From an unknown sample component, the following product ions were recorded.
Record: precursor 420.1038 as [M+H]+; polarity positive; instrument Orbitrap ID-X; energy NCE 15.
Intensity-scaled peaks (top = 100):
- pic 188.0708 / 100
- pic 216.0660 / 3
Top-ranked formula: C19H18FN3O5S
Can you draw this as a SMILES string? Cc1ccc2c(c1)C(=O)N(C(C)C(=O)Nc1ccc(F)c(NS(C)(=O)=O)c1)C2=O
